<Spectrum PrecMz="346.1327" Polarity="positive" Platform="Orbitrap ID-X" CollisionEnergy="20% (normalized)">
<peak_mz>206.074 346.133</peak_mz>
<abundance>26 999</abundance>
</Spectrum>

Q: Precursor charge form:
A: [M+H]+
Q: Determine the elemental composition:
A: C16H19N5O2S
Q: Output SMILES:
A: CCc1cc2c(N3CCN4C(=O)N(CC)C(=O)C4C3)ncnc2s1
